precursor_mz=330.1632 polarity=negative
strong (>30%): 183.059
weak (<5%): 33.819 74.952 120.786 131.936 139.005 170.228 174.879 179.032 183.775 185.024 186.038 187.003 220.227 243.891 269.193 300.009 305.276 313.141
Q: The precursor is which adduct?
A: [M-H]-
Q: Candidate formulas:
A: C11H22FN9S (+0.6 ppm), C10H24ClF2N7O (+1.8 ppm), C18H22FN3O2 (+2.6 ppm), C8H20F3N9O2 (+3.8 ppm), C10H26FN5O4S (+4.6 ppm); 37 CHNOPSFCl formulas within 10 ppm
Q: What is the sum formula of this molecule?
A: C18H22FN3O2
Q: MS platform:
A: Bruker timsTOF Pro 2
Q: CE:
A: 20/40/60 eV combined
Q: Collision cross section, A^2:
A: 197.8
